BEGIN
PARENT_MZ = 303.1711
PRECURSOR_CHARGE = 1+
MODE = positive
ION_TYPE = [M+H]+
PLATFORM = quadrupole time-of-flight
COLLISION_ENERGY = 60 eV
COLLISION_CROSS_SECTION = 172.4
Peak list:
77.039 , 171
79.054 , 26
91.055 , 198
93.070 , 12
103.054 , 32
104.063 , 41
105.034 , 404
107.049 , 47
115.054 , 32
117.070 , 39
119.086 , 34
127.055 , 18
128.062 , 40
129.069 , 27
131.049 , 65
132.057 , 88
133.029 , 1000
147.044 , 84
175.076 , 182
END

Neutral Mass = 302.1630
Precursor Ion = C17H23N2O3+
Fragments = 175.076 C11H11O2+; 147.044 C9H7O2+; 133.029 C8H5O2+; 132.057 C9H8O+; 131.049 C9H7O+; 105.034 C7H5O+; 91.055 C7H7+; 77.039 C6H5+
Formula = C17H22N2O3
Rdbe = 8
Smiles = CC1(C)COc2c(C(=O)N3CCC(CC(N)=O)C3)cccc21
